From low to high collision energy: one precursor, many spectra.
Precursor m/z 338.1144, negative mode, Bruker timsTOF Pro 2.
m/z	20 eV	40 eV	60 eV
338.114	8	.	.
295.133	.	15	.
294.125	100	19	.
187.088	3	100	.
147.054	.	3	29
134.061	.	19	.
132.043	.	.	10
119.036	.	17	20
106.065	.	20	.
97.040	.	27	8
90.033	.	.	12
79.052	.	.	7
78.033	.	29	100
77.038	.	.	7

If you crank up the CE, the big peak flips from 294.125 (C17H16N3O2-) to 78.033 (C5H4N-).
- Precursor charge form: [M-H]-
- Fragment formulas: 294.125 C17H16N3O2-, 134.061 C8H8NO-, 90.033 C6H4N-, 78.033 C5H4N-
- Formula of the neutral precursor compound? C18H17N3O4
- Substance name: 5-[(1-benzyl-2-oxopyrrolidin-3-yl)carbamoyl]pyridine-2-carboxylic acid
- Structure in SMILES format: O=C(NC1CCN(Cc2ccccc2)C1=O)c1ccc(C(=O)O)nc1
